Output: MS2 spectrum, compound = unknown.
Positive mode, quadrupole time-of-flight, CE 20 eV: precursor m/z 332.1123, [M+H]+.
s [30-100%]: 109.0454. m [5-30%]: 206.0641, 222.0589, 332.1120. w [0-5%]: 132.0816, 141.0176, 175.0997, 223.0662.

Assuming [M+H]+, what neutral mass results? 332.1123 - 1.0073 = 331.1050 Da.
62 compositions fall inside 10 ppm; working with C18H18FNO2S (+2.4 ppm; RDBE 10).
Reading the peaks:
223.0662 C11H13NO2S+, loss of C7H6F
222.0589 C11H12NO2S+, loss of C7H7F
175.0997 C11H13NO+, loss of C7H6FOS
141.0176 C7H6FS+, loss of C11H13NO2
109.0454 C7H6F+, loss of C11H13NO2S; fluorobenzyl
For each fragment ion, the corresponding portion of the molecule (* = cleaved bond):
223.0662 *S(=O)CC(=O)N1CCc2ccccc2C1
222.0589 *S(=O)CC(=O)N1CCc2ccccc2C1
175.0997 *CC(=O)N1CCc2ccccc2C1
109.0454 *Cc1ccc(F)cc1
Identified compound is 2-[(4-fluorophenyl)methanesulfinyl]-1-(1,2,3,4-tetrahydroisoquinolin-2-yl)ethan-1-one; C18H18FNO2S; c1cccc2c1CCN(C(=O)CS(=O)Cc1ccc(F)cc1)C2
